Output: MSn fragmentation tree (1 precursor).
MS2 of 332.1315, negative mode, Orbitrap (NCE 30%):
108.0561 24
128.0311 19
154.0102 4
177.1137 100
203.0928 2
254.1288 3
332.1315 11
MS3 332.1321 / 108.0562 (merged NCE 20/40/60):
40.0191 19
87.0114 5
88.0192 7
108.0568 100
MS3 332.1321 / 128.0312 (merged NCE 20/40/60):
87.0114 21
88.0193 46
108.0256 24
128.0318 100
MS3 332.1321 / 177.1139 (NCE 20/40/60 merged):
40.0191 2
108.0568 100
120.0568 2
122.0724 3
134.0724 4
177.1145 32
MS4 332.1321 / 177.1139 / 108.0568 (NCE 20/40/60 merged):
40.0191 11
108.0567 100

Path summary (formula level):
C16H16F2N5O-, minus C11H10F2N2O gives C5H6N3-
C16H16F2N5O-, minus C10H12N4O gives C6H4F2N-
C16H16F2N5O-, minus C7H3F2NO gives C9H13N4-, minus C4H7N gives C5H6N3-
Fragmented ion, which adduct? [M-H]-. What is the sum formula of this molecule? C16H17F2N5O. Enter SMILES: N(C(=O)N1CCN(c2ccc(C)nn2)CC1)c1cc(F)cc(F)c1.
